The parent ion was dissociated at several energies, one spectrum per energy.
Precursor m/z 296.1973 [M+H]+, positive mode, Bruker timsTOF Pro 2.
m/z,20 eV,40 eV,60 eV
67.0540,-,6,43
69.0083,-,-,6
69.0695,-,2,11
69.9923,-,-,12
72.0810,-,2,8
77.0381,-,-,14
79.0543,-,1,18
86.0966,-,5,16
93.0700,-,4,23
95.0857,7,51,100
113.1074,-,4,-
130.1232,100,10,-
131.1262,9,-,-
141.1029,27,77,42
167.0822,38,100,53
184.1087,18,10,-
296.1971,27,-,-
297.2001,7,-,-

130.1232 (C7H16NO+) dominates at low energy and 95.0857 (C7H11+) at high energy.
FRAGMENTS	184.1087 C8H14N3O2+, 167.0822 C8H11N2O2+, 141.1029 C7H13N2O+, 130.1232 C7H16NO+, 95.0857 C7H11+, 93.0700 C7H9+, 86.0966 C5H12N+, 79.0543 C6H7+
FORMULA	C15H25N3O3
NAME	3-(5-tert-butyl-1,2-oxazol-3-yl)-1-[2-(hydroxymethyl)cyclohexyl]urea
SMILES	c1c(NC(=O)NC2CCCCC2CO)noc1C(C)(C)C
